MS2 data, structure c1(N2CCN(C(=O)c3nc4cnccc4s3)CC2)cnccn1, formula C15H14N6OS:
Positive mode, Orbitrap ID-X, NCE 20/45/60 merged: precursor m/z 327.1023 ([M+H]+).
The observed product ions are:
          mz    INTENSITY   annotation
--------------------------------------
    122.0713           23      C6H8N3+
    137.0169           29     C6H5N2S+
    148.0870           31     C8H10N3+
    149.0822           46      C7H9N4+
    181.0068           30
    191.0928           34    C9H11N4O+
    206.0386           18    C9H8N3OS+
    327.1028          100  C15H15N6OS+
